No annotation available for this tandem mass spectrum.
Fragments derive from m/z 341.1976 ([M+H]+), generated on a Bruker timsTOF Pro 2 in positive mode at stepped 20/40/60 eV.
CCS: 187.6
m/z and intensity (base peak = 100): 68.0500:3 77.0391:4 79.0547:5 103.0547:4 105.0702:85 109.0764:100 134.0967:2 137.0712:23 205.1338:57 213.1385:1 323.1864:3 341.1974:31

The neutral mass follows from [M+H]+ as 341.1976 - 1.0073 = 340.1903 Da.
Formula: C19H24N4O2, +1.2 ppm, RDBE 10 (one of 38 candidates at 10 ppm).
Working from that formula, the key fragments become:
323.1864 C19H23N4O+, loss of water (H2O)
205.1338 C12H17N2O+, loss of C7H8N2O
137.0712 C7H9N2O+, loss of C12H16N2O
109.0764 C6H9N2+, loss of C13H16N2O2
105.0702 C8H9+, loss of C11H16N4O2
103.0547 C8H7+, loss of C11H18N4O2
79.0547 C6H7+, loss of C13H18N4O2
77.0391 C6H5+, loss of C13H20N4O2; phenyl
68.0500 C4H6N+, loss of C15H19N3O2
Q: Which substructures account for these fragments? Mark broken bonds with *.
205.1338 *NC1CCN(Cc2ccc(C)cc2)C1=O
137.0712 *C(=O)Cc1c(C)n[nH]c1C
109.0764 *Cc1c(C)n[nH]c1C
105.0702 *Cc1ccc(C)cc1
The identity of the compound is Cc1ccc(CN2CCC(NC(=O)Cc3c(C)n[nH]c3C)C2=O)cc1, formula C19H24N4O2.
